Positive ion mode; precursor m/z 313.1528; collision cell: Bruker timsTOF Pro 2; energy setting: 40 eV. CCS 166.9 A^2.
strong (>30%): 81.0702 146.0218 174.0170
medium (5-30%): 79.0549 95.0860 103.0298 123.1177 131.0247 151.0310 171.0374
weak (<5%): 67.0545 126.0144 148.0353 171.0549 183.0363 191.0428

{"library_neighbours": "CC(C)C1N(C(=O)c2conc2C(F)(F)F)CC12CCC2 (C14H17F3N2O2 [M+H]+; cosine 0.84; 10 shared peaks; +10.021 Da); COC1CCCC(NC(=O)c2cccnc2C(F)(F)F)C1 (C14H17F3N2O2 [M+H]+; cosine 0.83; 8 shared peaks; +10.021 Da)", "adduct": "[M+H-H2O]+", "candidate_formulas": "C16H21F3N2O2 (+1.7 ppm), C11H22ClF3N6 (+4.3 ppm), C15H27N2O2PS (+9.1 ppm); 45 CHNOPSFCl formulas within 10 ppm", "formula": "C16H21F3N2O2", "groups": "amide; alcohol; pyridine; trifluoromethyl", "smiles": "CC(O)(CNC(=O)c1ccncc1C(F)(F)F)C1CCCCC1"}
